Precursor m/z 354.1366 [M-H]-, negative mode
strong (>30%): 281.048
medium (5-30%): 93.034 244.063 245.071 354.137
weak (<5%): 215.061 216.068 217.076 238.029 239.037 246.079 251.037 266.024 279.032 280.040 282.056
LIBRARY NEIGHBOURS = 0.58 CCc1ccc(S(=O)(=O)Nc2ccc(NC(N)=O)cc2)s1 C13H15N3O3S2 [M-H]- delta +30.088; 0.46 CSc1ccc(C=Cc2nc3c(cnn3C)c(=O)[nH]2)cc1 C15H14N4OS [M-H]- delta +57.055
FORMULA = C20H22ClN3O
FRAGMENTS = 281.048 C16H10ClN2O-; 280.040 C16H9ClN2O-; 279.032 C16H8ClN2O-; 245.071 C16H9N2O-; 93.034 C6H5O-
NEUTRAL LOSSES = C4H11N (diethylamine) to 281.048
CLASS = Aminoquinolines and derivatives
NAME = amodiaquine
SMILES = CCN(CC)Cc1cc(Nc2ccnc3cc(Cl)ccc23)ccc1O
INSTRUMENT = Orbitrap ID-X, MSn scans merged into one pseudo-MS2
COLLISION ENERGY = stepped or merged NCE 20/30/40/60
